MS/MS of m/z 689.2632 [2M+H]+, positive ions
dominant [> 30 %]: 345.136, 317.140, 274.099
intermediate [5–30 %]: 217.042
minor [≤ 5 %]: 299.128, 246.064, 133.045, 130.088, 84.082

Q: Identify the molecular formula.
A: C17H17FN4O3
Q: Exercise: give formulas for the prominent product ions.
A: 345.136 C17H18FN4O3+; 317.140 C16H18FN4O2+; 274.099 C14H13FN3O2+
Q: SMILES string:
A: CC1C(=O)NCCCN1C(=O)c1ccc(=O)n(-c2ccc(F)cc2)n1
Q: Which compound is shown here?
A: 4-[1-(4-fluorophenyl)-6-oxo-1,6-dihydropyridazine-3-carbonyl]-3-methyl-1,4-diazepan-2-one
Q: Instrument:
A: Bruker timsTOF Pro 2
Q: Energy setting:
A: 20/40/60 eV combined
Q: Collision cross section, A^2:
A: 245.3
